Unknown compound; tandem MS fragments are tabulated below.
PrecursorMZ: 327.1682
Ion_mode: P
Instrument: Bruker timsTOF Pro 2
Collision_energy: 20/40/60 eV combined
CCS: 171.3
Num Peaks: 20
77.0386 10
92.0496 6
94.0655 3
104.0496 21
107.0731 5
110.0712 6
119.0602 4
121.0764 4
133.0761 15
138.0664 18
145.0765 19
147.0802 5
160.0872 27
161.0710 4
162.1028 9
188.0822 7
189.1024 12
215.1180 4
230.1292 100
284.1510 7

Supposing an [M+H]+ ion, M works out to 327.1682 - 1.0073 = 326.1609 Da.
Tolerance 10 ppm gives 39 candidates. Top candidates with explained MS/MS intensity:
C15H18N8O +1.7 ppm, 100%
C12H19FN8O2 -1.8 ppm, 100%
C13H23N6O2P -3.3 ppm, 100%
C12H22N8OS -8.6 ppm, 100%
Tie-break: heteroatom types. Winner C15H18N8O (+1.7 ppm, RDBE 11); runner-up C12H19FN8O2 needs more element kinds.
Subformula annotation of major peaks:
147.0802 C10H11O+, loss of C5H8N8
138.0664 C6H8N3O+, loss of C9H11N5
110.0712 C5H8N3+, loss of C10H11N5O
107.0731 C7H9N+, loss of C8H10N7O
104.0496 C7H6N+, loss of C8H13N7O
77.0386 C6H5+, loss of C9H14N8O; phenyl
Cleaved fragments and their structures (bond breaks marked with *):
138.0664 *C(=O)CCCn1cncn1
110.0712 *CCCn1cncn1
107.0731 *Nc1ccc(C)c(*)c1
104.0496 *Nc1ccc(C)c(*)c1
The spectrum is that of N-[4-methyl-3-(5-methyl-1H-1,2,3,4-tetrazol-1-yl)phenyl]-4-(1H-1,2,4-triazol-1-yl)butanamide, C15H18N8O, SMILES n1cnn(CCCC(=O)Nc2ccc(C)c(-n3nnnc3C)c2)c1.
